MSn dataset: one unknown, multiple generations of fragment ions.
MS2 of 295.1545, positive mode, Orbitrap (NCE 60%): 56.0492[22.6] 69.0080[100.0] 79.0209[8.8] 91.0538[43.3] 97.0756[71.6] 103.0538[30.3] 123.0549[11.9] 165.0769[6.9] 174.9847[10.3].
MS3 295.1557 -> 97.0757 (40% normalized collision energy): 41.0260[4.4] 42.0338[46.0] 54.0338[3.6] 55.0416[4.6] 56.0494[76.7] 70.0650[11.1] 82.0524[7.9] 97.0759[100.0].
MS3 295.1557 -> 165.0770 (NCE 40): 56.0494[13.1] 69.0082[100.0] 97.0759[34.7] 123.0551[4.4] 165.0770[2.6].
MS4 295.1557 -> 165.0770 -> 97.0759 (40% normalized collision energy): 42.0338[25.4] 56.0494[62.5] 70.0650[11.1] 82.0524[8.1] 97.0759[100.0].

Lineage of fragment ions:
C17H19N4O+ -(C12H10N2O)-> C5H9N2+
C17H19N4O+ -(C10H10)-> C7H9N4O+ -(C2N2O)-> C5H9N2+
1. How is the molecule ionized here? [M+H]+
2. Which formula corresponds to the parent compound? C17H18N4O
3. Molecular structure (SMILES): Cc1cnn(C)c1-c1nc(C2(c3ccccc3)CCC2)no1
4. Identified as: 5-(1,4-dimethyl-1H-pyrazol-5-yl)-3-(1-phenylcyclobutyl)-1,2,4-oxadiazole
